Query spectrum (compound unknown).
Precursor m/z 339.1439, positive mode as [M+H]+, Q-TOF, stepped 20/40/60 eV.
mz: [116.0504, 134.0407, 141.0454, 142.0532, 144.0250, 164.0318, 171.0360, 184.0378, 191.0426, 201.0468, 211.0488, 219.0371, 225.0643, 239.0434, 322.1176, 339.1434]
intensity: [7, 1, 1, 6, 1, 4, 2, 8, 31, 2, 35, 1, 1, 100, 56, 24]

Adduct [M+H]+ -> M = 339.1439 - 1.0073 = 338.1366 Da
Accurate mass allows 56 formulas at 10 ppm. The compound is C16H17F3N4O (+3.5 ppm, 9 rings plus double bonds).
Major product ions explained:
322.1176 C16H15F3N3O+, loss of ammonia (H3N)
239.0434 C11H6F3N2O+, loss of C5H12N2
211.0488 C10H6F3N2+, loss of C6H12N2O
Which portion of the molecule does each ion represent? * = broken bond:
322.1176 *C1CCCN(C(=O)c2cccc(-n3nccc3C(F)(F)F)c2)C1
239.0434 *C(=O)c1cccc(-n2nccc2C(F)(F)F)c1
211.0488 *c1cccc(-n2nccc2C(F)(F)F)c1
Candidate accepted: NC1CCCN(C(=O)c2cccc(-n3nccc3C(F)(F)F)c2)C1, C16H17F3N4O.
